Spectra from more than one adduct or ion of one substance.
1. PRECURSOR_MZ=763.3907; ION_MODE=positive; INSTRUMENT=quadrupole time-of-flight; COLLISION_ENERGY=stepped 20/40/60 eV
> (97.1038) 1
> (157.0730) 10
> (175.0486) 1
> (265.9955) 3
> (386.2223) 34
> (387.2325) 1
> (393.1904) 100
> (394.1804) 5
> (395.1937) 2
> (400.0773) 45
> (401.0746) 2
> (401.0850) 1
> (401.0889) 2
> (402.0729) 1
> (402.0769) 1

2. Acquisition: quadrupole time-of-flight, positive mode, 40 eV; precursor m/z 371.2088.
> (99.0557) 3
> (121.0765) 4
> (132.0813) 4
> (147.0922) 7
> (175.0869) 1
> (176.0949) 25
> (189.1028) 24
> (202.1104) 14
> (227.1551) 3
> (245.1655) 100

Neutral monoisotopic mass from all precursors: 370.2007 from 763.3907 as [2M+Na]+, 370.2015 from 371.2088 as [M+H]+.
FORMULA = C20H26N4O3
FRAGMENTS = from the [2M+Na]+ precursor, 393.1904 C20H26N4NaO3+; 157.0730 C8H10N2Na+
NAME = N-(5-methyl-1,2-oxazol-3-yl)-2-[(2-oxo-2,3,4,5-tetrahydro-1H-1-benzazepin-7-yl)amino]hexanamide
SMILES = CCCCC(Nc1ccc2c(c1)CCCC(=O)N2)C(=O)Nc1cc(C)on1
